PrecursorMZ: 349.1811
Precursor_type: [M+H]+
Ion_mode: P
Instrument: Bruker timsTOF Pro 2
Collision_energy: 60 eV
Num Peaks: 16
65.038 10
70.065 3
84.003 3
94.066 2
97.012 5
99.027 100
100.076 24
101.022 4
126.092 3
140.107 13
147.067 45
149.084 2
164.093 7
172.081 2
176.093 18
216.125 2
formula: C16H24N6OS
smiles: Cc1nc(NCC2(N3CCOCC3)CCSC2)c2cnn(C)c2n1
